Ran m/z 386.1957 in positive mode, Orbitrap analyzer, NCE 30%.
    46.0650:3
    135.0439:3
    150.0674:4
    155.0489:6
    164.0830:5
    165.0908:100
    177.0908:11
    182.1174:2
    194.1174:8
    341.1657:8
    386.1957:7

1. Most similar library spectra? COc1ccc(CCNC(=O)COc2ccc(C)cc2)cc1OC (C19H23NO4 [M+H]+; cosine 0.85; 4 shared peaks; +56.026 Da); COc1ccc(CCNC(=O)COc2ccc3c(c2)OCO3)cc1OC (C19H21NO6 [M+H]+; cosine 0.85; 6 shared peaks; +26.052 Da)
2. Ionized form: [M+H]+
3. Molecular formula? C22H27NO5
4. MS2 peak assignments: 194.1174 C11H16NO2+, 177.0908 C11H13O2+, 165.0908 C10H13O2+
5. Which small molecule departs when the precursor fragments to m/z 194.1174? C11H12O3
6. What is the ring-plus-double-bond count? 10
7. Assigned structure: COc1ccc(CCNC(=O)COc2cccc3c2OC(C)(C)C3)cc1OC
